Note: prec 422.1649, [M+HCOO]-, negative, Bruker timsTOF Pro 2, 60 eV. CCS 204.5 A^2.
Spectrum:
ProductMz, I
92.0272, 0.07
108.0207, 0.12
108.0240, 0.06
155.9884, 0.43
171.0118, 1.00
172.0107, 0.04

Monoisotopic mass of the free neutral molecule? 377.1661. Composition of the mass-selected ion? C21H28NO6S-. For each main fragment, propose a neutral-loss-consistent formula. 171.0118 C7H7O3S-; 155.9884 C6H4O3S-; 92.0272 C6H4O-. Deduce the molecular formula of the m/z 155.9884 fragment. C6H4O3S-. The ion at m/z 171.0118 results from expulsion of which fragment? C14H21NO3. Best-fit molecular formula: C20H27NO4S. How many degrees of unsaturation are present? 8. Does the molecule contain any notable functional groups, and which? amide; benzene ring. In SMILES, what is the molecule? CC(Oc1ccc(S(C)(=O)=O)cc1)C(=O)NC12CC3CC(CC(C3)C1)C2.
